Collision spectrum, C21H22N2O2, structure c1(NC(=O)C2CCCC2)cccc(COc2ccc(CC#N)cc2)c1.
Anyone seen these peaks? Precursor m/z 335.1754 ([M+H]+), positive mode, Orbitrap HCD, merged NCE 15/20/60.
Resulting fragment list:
STRONG (>30%): 69.0695 [C5H9+] 106.0647 [C7H8N+] 202.1225 [C13H16NO+]
